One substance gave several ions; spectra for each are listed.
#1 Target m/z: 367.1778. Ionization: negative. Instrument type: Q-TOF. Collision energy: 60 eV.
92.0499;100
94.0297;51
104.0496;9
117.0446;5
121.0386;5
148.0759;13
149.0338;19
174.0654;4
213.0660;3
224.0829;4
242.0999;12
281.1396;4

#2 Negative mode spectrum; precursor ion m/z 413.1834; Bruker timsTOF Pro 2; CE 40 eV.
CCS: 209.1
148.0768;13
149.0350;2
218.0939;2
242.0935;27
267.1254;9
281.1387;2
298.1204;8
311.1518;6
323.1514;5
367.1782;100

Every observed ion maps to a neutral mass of 368.1851 from 367.1778 as [M-H]-, 368.1852 from 413.1834 as [M+HCOO]-.
formula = C20H24N4O3
fragments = from the [M+HCOO]- precursor, 367.1782 C20H23N4O3-, 323.1514 C18H19N4O2-, 311.1518 C17H19N4O2-, 267.1254 C15H15N4O-, 148.0768 C9H10NO-
smiles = CCC(=O)Nc1cccc(C(=O)NCc2cccc(N3CCOCC3)n2)c1
